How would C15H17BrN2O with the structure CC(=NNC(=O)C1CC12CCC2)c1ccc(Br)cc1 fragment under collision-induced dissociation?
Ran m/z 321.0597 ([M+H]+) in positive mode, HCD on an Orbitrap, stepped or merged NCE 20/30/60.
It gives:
79.0541   99 C6H7+, 81.0698   107 C6H9+, 94.0412   105 C6H6O+, 168.9650   124, 172.9599   276, 182.9554   543, 195.9757   999 C8H7BrN+, 197.9914   146 C8H9BrN+, 213.0024   96 C8H10BrN2+, 238.9815   220 C9H8BrN2O+, 293.0286   151 C13H14BrN2O+, 321.0595   439 C15H18BrN2O+
